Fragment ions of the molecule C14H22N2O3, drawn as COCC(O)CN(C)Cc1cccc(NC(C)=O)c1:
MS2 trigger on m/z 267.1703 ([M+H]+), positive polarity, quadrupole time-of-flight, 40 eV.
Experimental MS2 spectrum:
**MAJOR (above 30% of base peak)** 106.066 [C7H8N+], 148.076 [C9H10NO+]
**MODERATE (5-30%)** 77.039 [C6H5+], 79.054 [C6H7+], 107.049
**MINOR (below 5%)** 120.082 [C8H10N+]
